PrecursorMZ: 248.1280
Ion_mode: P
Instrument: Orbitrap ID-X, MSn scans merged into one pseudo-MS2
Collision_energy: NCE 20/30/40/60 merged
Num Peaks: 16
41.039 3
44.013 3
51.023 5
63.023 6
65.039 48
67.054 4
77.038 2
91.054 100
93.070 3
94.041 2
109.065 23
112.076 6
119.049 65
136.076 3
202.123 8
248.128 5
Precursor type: [M+H]+. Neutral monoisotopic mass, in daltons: 247.1208. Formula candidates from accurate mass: C12H19F2NS (+0.4 ppm), C14H17NO3 (-0.5 ppm), C9H18ClN5O (+3.0 ppm), C9H17F4NO2 (+4.8 ppm); 6 CHNOPSFCl formulas within 5 ppm. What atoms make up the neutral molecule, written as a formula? C14H17NO3. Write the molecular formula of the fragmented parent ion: C14H18NO3+. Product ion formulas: 202.123 C13H16NO+, 119.049 C8H7O+, 112.076 C6H10NO+, 91.054 C7H7+, 65.039 C5H5+. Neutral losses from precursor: CH2O2 (formic acid (or H2O + CO)) to 202.123. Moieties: carboxylic acid, amide, benzene ring. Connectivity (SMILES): Cc1cccc(C(=O)NC2CCC(C(=O)O)C2)c1. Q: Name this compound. 3-(3-methylbenzamido)cyclopentane-1-carboxylic acid.
